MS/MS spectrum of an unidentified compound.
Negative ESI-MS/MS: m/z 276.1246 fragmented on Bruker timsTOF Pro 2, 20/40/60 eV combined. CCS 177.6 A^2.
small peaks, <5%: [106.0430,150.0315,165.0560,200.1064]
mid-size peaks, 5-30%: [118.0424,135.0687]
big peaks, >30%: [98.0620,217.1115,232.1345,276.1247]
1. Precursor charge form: [M-H]-
2. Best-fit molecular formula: C15H19NO4
3. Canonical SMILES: c1(OC)cc(C(=O)O)ccc1CCNC(=O)C1CCC1
